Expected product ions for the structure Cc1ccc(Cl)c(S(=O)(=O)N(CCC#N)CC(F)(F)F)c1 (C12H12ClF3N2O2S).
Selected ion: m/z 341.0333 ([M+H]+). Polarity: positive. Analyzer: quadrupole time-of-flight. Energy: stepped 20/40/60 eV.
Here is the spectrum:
strong (>30%): 125.0158 188.9778 [C7H6ClO2S+]
medium (5-30%): 89.0386 [C7H5+] 90.0468 [C7H6+] 98.9999 153.0224
weak (<5%): 112.0381
CCS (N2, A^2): 159.8
